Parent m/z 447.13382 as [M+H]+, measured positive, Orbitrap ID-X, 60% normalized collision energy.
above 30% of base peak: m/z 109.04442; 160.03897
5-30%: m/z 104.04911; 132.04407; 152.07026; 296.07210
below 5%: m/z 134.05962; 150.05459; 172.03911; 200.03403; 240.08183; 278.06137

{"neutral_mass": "446.1278", "precursor_ion": "C25H20FN2O5+", "fragments": "296.07210 C17H11FNO3+, 160.03897 C9H6NO2+, 152.07026 C8H10NO2+, 132.04407 C8H6NO+, 109.04442 C7H6F+", "diagnostic_ions": "109.04442 = fluorobenzyl", "formula": "C25H19FN2O5", "rdbe": "17", "groups": "amide; benzene ring; furan; aryl fluoride", "smiles": "O=C(Cc1ccc(F)cc1)Nc1c(C(=O)Nc2ccc3c(c2)OCCO3)oc2ccccc12"}
